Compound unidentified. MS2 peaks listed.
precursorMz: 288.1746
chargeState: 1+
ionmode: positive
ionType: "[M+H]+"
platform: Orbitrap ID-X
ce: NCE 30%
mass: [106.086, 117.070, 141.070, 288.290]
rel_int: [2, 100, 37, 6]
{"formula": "C21H21N", "name": "Naftifine", "smiles": "CN(CC=Cc1ccccc1)Cc1cccc2ccccc12"}
